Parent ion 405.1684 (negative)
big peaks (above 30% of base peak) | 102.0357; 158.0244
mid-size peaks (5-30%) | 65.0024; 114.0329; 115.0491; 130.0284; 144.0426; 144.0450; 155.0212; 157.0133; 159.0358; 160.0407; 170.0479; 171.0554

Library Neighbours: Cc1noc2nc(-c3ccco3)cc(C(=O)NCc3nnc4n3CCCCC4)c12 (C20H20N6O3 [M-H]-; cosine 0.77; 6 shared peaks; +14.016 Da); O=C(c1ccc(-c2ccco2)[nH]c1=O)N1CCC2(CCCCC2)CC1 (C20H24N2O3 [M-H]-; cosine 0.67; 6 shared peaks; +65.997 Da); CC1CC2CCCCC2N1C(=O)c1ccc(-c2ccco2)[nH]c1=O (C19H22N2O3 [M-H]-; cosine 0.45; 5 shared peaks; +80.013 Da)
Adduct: [M-H]-
Neutral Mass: 406.1753
Formula: C21H22N6O3
Smiles: Cc1noc2nc(-c3ccco3)cc(C(=O)NCCc3nnc4n3CCCCC4)c12
Instrument: Bruker timsTOF Pro 2
Collision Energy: 60 eV
Ccs: 199.8
